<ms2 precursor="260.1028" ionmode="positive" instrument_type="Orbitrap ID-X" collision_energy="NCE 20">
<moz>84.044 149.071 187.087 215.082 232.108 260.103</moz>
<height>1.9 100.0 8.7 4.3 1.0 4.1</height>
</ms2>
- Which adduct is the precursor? [M+H]+
- Theoretical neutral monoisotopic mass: 259.0957
- Formulas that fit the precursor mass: C11H15F2N3S (+0.2 ppm), C13H13N3O3 (-0.6 ppm), C8H14ClN7O (+2.7 ppm), C8H16F3N3OS (-4.2 ppm), C7H19Cl2N5O (-4.4 ppm); 10 CHNOPSFCl formulas within 5 ppm
- What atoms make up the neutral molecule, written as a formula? C13H13N3O3
- What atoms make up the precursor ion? C13H14N3O3+
- Main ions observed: 215.082 C12H11N2O2+, 187.087 C11H11N2O+, 149.071 C8H9N2O+
- Groups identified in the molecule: lactam; imide; aniline nitrogen; benzene ring
- Deduced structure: Nc1cccc2c1CN(C1CCC(=O)NC1=O)C2=O
- Common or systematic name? Lenalidomide
